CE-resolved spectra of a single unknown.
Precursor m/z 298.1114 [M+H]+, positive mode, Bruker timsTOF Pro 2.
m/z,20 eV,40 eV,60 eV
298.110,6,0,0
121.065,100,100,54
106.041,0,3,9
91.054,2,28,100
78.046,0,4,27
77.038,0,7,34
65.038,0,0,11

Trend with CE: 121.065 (C8H9O+) dominant early, 91.054 (C7H7+) dominant late.
Major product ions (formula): 121.065 C8H9O+, 91.054 C7H7+, 78.046 C6H6+, 77.038 C6H5+, 65.038 C5H5+. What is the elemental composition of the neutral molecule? C14H19NO4S. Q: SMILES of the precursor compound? COc1cccc(CN(C)C(=O)C2CCS(=O)(=O)C2)c1. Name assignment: N-[(3-methoxyphenyl)methyl]-N-methyl-1,1-dioxo-1lambda6-thiolane-3-carboxamide.
